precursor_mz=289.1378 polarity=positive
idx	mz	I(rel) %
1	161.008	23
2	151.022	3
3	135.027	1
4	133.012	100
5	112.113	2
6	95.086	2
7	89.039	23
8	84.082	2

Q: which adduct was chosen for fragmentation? [M+H]+. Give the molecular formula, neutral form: C16H20N2OS. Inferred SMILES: CC(N)C1CCCCN1C(=O)c1ccc2sccc2c1. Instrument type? Bruker timsTOF Pro 2. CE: 60 eV. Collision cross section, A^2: 172.6.
